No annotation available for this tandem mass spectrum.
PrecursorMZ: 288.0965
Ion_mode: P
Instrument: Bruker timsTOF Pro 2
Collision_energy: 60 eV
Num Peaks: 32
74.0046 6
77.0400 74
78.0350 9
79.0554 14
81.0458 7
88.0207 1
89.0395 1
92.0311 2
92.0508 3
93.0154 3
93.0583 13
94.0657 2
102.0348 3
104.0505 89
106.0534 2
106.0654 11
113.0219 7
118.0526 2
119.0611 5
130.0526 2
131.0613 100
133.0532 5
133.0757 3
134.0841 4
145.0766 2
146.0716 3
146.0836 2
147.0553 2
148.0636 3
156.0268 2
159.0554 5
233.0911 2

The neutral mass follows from [M+H]+ as 288.0965 - 1.0073 = 287.0892 Da.
Elemental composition C12H12F3N3O2 (+3.7 ppm, RDBE 7), picked from 34 formulas within 10 ppm.
Assigned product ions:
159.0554 C9H7N2O+, loss of C3H6F3NO
133.0757 C8H9N2+, loss of C4H4F3NO2
113.0219 C3H4F3O+, loss of C9H9N3O
93.0154 C3H3F2O+, loss of C9H10FN3O
77.0400 C3H6FO+, loss of C9H7F2N3O
Here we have 5-methyl-N-[(2S)-3,3,3-trifluoro-2-hydroxypropyl]imidazo[1,5-a]pyridine-6-carboxamide, C12H12F3N3O2, whose SMILES is Cc1c(C(=O)NCC(O)C(F)(F)F)ccc2cncn12.
